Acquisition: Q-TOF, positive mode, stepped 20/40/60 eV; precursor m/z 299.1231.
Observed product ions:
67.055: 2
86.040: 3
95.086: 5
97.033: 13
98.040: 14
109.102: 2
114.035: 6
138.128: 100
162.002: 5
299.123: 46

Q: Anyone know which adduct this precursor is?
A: [M+H]+
Q: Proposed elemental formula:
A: C14H19FN2O2S
Q: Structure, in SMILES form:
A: O=S(=O)(c1cncc(F)c1)N1CCC2(CCCCC2)C1
